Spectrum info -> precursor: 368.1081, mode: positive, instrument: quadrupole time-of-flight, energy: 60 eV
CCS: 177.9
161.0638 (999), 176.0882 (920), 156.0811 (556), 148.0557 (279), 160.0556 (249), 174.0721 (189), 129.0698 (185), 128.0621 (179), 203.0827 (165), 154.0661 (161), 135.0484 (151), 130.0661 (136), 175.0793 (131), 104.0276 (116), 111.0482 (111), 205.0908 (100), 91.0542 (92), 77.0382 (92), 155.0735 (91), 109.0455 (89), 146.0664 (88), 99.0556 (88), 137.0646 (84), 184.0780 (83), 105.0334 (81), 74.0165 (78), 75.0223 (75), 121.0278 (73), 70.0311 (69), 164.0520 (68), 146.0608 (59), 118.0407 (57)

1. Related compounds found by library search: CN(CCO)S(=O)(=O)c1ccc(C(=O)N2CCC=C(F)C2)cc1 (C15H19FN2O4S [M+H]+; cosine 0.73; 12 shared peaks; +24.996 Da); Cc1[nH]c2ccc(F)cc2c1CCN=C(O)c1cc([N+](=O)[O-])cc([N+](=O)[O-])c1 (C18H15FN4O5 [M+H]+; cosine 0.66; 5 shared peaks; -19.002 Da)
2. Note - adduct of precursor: [M+H]+
3. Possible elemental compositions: C16H18FN3O4S (+1.7 ppm), C11H25Cl2FN3O3P (+3.7 ppm), C12H20F2N5O2PS (-9.6 ppm); 115 CHNOPSFCl formulas within 10 ppm
4. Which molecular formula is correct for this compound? C16H18FN3O4S
5. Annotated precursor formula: C16H19FN3O4S+
6. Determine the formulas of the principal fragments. 176.0882 C11H11FN+; 174.0721 C11H9FN+; 160.0556 C10H7FN+; 156.0811 C11H10N+; 148.0557 C9H7FN+
7. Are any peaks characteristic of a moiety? 105.0334 = benzoyl, 77.0382 = phenyl
8. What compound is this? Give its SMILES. c1(C(=O)N2CCC=C(F)C2)ccc(S(=O)(=O)N2CCNC(=O)C2)cc1
9. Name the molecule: 4-[4-(5-fluoro-1,2,3,6-tetrahydropyridine-1-carbonyl)benzenesulfonyl]piperazin-2-one
